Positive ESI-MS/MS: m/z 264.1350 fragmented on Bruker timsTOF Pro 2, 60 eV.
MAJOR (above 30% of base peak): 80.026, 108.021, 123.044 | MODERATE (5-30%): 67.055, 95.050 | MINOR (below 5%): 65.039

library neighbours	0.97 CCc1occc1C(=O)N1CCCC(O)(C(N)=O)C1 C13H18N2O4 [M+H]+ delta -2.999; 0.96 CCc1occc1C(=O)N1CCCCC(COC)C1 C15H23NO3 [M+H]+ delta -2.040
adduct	[M+H]+
formula	C13H17N3O3
smiles	O=C(C)NC(C)(C)c1noc(-c2ccoc2CC)n1
name	N-{2-[5-(2-ethylfuran-3-yl)-1,2,4-oxadiazol-3-yl]propan-2-yl}acetamide
